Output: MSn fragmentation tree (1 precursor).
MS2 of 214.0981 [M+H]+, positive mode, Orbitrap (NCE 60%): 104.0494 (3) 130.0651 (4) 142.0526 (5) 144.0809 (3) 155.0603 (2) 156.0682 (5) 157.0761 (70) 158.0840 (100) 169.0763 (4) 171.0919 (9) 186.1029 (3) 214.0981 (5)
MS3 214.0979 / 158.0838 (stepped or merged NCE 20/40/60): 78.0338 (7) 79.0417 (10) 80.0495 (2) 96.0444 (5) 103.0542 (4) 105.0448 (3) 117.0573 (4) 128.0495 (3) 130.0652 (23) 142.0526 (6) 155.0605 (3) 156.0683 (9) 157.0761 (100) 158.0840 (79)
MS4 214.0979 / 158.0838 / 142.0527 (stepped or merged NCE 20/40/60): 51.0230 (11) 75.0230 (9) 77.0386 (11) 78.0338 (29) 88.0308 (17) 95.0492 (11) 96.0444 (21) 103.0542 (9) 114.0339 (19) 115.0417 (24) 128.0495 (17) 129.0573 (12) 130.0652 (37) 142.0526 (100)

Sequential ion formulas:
C12H12N3O+, minus C2H2NO gives C10H10N2+, minus CH4 gives C9H6N2+
Formula: C12H11N3O
Smiles: O=C1NCCc2[nH]c(-c3ccncc3)cc21
